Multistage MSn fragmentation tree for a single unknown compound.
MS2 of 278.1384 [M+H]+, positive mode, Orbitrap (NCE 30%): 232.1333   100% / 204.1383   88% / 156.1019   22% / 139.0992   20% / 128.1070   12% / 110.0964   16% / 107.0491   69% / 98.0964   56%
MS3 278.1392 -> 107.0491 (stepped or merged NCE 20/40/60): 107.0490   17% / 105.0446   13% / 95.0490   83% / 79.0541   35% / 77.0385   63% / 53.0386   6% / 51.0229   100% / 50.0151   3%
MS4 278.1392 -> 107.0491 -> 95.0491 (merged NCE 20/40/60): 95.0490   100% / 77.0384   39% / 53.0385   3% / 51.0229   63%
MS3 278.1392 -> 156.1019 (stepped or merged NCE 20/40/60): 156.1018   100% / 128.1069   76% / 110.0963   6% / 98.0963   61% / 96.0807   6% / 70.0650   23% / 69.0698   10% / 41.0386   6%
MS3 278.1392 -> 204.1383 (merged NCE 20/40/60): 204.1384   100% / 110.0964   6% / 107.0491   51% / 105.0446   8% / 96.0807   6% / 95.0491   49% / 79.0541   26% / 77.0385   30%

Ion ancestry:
C15H20NO4+ -(C8H13NO3)-> C7H7O+ -(C)-> C6H7O+
C15H20NO4+ -(C7H6O2)-> C8H14NO2+
C15H20NO4+ -(C2H2O3)-> C13H18NO+
{"formula": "C15H19NO4", "name": "3-methyl-1-(2-phenoxyacetyl)piperidine-2-carboxylic acid", "smiles": "CC1CCCN(C(=O)COc2ccccc2)C1C(=O)O"}
